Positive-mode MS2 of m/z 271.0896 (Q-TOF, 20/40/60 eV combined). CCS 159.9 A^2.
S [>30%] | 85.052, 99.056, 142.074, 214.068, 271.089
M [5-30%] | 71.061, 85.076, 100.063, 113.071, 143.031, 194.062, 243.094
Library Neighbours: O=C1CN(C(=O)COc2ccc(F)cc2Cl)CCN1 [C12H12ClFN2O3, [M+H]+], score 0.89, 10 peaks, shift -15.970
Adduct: [M+H]+
Candidate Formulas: C13H16FO3P (+0.8 ppm), C12H12F2N2O3 (+2.7 ppm), C8H11FN8S (+4.4 ppm), C16H15O2P (+5.0 ppm), C12H12F6 (-7.4 ppm); 28 CHNOPSFCl formulas within 10 ppm
Formula: C12H12F2N2O3
Fragments: 243.094 C11H13F2N2O2+; 214.068 C10H10F2NO2+; 142.074 C6H10N2O2+; 99.056 C4H7N2O+; 85.052 C4H7NO+
Smiles: O=C1CN(C(=O)COc2ccc(F)cc2F)CCN1
Name: 4-[2-(2,4-difluorophenoxy)acetyl]piperazin-2-one
